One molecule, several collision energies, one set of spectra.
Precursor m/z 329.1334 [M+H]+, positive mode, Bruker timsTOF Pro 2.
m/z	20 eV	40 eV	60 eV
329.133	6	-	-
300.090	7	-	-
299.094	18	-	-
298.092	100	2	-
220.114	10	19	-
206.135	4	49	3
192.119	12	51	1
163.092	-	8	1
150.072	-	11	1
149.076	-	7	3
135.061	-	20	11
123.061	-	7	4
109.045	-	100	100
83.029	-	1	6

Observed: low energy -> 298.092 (C14H17FNO3S+) base peak; high energy -> 109.045 (C7H6F+) base peak.
1. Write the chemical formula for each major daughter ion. 298.092 C14H17FNO3S+, 220.114 C13H15FNO+, 206.135 C13H17FN+, 192.119 C12H15FN+, 135.061 C9H8F+, 109.045 C7H6F+
2. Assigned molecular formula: C15H21FN2O3S
3. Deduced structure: CNS(=O)(=O)CC(=O)N1CCC(Cc2ccccc2F)CC1
